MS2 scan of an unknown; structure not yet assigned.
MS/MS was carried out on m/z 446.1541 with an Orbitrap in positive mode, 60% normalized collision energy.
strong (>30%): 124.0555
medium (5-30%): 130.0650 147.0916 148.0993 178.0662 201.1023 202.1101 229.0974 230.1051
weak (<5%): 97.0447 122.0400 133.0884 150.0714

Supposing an [M+H]+ ion, M works out to 446.1541 - 1.0073 = 445.1468 Da.
5 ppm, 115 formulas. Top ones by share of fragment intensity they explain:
C17H22ClF6N5 +0.1 ppm, 100%
C14H20FN9O7 -0.3 ppm, 100%
C22H24FN3O4S -0.7 ppm, 100%
NOTE: C22H24FN3O4S and C17H22ClF6N5 tie on coverage -> reporting C22H24FN3O4S (-0.7 ppm, RDBE 12)
Product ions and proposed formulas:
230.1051 C13H14N2O2+, loss of C9H11FNO2S
229.0974 C13H13N2O2+, loss of C9H12FNO2S
202.1101 C12H14N2O+, loss of C10H11FNO3S
201.1023 C12H13N2O+, loss of C10H12FNO3S
178.0662 C10H9FNO+, loss of C12H16N2O3S
147.0916 C9H11N2+, loss of C13H14FNO4S
124.0555 C7H7FN+, loss of C15H18N2O4S
Explained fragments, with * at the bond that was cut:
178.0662 *C1CC(=O)N(c2ccc(F)cc2)C1
147.0916 *Nc1ccc2c(c1)CCCN2*
124.0555 *CN(*)c1ccc(F)cc1
Compound: CCS(=O)(=O)N1CCCc2cc(NC(=O)C3CC(=O)N(c4ccc(F)cc4)C3)ccc21; Formula: C22H24FN3O4S
